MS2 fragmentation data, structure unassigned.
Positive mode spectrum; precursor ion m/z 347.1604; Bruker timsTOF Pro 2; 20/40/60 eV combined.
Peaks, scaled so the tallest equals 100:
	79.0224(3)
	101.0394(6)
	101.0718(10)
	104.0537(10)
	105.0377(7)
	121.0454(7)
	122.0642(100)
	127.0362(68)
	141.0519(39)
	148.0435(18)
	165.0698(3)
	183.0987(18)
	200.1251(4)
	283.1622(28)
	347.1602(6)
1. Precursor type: [M+H]+
2. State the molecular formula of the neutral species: C16H24F2N2O2S
3. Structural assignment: N(C(=O)NC(c1ccc(F)cc1F)C(C)(C)C)C(C)CS(C)=O
